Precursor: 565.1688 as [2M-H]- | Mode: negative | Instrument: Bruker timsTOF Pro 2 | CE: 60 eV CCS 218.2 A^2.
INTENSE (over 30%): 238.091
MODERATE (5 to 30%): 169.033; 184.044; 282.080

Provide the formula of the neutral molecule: C13H17NO4S. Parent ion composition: C26H33N2O8S2-. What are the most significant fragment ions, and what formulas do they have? 238.091 C12H16NO2S-; 184.044 C8H10NO2S-; 169.033 C8H9O2S-. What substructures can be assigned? carboxylic acid; sulfonamide; benzene ring; pyrrolidine. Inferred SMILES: C1CN(S(=O)(=O)c2ccc(C)c(C)c2)CC1C(=O)O.
